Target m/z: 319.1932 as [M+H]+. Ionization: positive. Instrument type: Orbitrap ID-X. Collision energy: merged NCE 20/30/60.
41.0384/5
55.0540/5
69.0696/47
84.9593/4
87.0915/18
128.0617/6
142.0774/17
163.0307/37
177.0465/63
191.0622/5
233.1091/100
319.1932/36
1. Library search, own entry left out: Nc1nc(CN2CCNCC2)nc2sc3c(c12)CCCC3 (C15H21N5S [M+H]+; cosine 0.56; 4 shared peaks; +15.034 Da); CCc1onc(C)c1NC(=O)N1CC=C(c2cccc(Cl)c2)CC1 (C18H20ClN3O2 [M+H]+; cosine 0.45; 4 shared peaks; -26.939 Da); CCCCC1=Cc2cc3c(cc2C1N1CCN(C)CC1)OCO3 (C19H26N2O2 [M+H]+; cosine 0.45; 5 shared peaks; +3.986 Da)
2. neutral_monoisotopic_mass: 318.1863
3. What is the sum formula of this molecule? C19H27ClN2
4. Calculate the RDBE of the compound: 7
5. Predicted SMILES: CC1(C)CCC(CN2CCNCC2)=C(c2ccc(Cl)cc2)C1
